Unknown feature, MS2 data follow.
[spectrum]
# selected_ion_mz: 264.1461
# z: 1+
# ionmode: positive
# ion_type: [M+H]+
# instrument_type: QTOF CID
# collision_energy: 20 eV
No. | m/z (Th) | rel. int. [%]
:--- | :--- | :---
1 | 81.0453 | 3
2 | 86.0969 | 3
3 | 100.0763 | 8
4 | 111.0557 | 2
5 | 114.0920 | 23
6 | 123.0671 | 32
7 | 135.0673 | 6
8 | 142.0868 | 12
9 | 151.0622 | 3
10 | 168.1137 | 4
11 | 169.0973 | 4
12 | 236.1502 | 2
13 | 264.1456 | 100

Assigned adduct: [M+H]+. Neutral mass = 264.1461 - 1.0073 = 263.1388 Da.
10 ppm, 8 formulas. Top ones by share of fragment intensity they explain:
C9H18FN5O3 -2.1 ppm, 100%
C12H17N5O2 +2.3 ppm, 100%
C10H22N3O3P -4.0 ppm, 100%
C11H22ClN3O2 -4.7 ppm, 87%
C11H21NO6 +7.4 ppm, 51%
Parsimony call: C12H17N5O2 (+2.3 ppm, RDBE 7) beats C9H18FN5O3, which covers the fragments equally but needs more heteroatom kinds.
Here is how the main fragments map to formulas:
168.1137 C8H14N3O+, loss of C4H4N2O
135.0673 C6H7N4+, loss of C6H11NO2
123.0671 C5H7N4+, loss of C7H11NO2
114.0920 C6H12NO+, loss of C6H6N4O
100.0763 C5H10NO+, loss of C7H8N4O; methylene-morpholinium
Annotation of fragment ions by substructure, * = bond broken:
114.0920 *C1CN(C)CC(C)O1
Annotation: CC1CN(C)CC(c2nc(Cn3cccn3)no2)O1, C12H17N5O2
